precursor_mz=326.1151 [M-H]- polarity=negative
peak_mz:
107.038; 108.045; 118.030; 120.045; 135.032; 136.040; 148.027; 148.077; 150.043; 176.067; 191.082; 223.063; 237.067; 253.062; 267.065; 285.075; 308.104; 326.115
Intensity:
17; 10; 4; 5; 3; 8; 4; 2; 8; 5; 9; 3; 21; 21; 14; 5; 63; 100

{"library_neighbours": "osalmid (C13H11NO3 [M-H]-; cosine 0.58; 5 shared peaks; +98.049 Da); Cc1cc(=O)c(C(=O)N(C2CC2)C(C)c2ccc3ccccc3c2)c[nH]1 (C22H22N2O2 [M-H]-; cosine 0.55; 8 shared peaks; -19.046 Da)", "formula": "C17H17N3O4", "groups": "amide; nitro; benzene ring; pyridine", "name": "N-cyclopropyl-6-methyl-N-[(4-nitrophenyl)methyl]-4-oxo-1,4-dihydropyridine-3-carboxamide", "smiles": "Cc1cc(=O)c(C(=O)N(Cc2ccc([N+](=O)[O-])cc2)C2CC2)c[nH]1", "instrument": "Bruker timsTOF Pro 2", "collision_energy": "stepped 20/40/60 eV", "ccs": "177.1"}
